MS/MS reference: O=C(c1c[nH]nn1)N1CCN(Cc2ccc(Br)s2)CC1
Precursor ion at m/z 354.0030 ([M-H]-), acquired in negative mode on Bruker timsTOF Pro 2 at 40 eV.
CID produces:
78.920 / 1.00
80.980 / 0.07
110.008 / 0.05
110.036 / 0.09
160.907 / 0.26
164.059 / 0.04
177.050 / 0.03
178.072 / 0.06
192.088 / 0.15
247.066 / 0.14
326.990 / 0.07
354.002 / 0.51
